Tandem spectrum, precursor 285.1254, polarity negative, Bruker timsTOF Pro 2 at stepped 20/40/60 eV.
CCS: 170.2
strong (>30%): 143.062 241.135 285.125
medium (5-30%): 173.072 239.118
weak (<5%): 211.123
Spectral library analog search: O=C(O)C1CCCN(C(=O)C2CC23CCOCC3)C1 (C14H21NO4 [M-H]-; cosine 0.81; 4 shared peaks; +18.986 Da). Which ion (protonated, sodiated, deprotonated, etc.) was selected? [M-H]-. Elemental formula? C16H18N2O3. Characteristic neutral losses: CO2 (carbon dioxide) to 241.135; CH2O2 (formic acid (or H2O + CO)) to 239.118. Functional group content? carboxylic acid, alcohol, benzene ring, pyridine, pyrrolidine. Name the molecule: 1-[3-(hydroxymethyl)quinolin-2-yl]-3-methylpyrrolidine-3-carboxylic acid. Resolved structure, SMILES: N1(c2nc3ccccc3cc2CO)CCC(C)(C(=O)O)C1.
